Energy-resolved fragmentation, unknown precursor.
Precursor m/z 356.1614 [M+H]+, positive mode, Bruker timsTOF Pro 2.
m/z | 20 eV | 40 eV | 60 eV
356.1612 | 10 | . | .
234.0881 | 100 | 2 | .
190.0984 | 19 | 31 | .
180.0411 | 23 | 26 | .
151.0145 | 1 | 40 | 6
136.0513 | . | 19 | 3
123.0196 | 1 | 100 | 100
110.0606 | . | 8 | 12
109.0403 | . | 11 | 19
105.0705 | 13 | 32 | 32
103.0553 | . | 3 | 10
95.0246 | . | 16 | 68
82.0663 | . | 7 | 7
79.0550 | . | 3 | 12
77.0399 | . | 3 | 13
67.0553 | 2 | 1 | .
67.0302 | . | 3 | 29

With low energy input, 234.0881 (C11H12N3O3+) is the prominent product ion; with high energy input, 123.0196 (C5H3N2O2+) is.
Q: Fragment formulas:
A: 234.0881 C11H12N3O3+, 190.0984 C10H12N3O+, 180.0411 C7H6N3O3+, 151.0145 C6H3N2O3+, 136.0513 C6H6N3O+, 123.0196 C5H3N2O2+, 110.0606 C6H8NO+, 109.0403 C5H5N2O+
Q: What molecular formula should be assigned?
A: C19H21N3O4
Q: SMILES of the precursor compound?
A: O=C(O)c1cnc(C(=O)N2CCC(OCCc3ccccc3)CC2)cn1
Q: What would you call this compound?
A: 5-[4-(2-phenylethoxy)piperidine-1-carbonyl]pyrazine-2-carboxylic acid
